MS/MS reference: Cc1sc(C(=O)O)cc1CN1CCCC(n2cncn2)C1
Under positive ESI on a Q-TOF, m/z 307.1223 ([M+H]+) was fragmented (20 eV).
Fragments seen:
84.0818:13[C5H10N+] 153.1138:3[C7H13N4+] 155.0168:100[C7H7O2S+] 224.0503:3 238.0900:93[C12H16NO2S+] 289.1135:3[C14H17N4OS+] 307.1229:33[C14H19N4O2S+]
Ion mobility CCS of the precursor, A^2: 170.6
